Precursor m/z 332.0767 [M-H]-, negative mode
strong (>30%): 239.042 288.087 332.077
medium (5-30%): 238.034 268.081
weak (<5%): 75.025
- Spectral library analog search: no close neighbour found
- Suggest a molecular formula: C17H16FNO3S
- Fragment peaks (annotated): 288.087 C16H15FNOS-
- Candidate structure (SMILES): CCC1c2ccsc2CCN1C(=O)c1ccc(C(=O)O)cc1F
- Instrument: Bruker timsTOF Pro 2
- Energy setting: 20/40/60 eV combined
- Collision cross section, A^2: 184.6
